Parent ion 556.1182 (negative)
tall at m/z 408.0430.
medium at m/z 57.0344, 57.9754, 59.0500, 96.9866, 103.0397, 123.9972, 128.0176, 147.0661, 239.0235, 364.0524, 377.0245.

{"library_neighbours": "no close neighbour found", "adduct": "[M-H]-", "formula": "C21H27N5O9S2", "smiles": "COCC1=C(C(=O)OC(C)OC(=O)OC(C)C)N2C(=O)C(NC(=O)C(=NOC)c3csc(N)n3)C2SC1", "name": "cefpodoxime proxetil", "instrument": "Orbitrap ID-X", "collision_energy": "NCE 15/20/60 merged"}
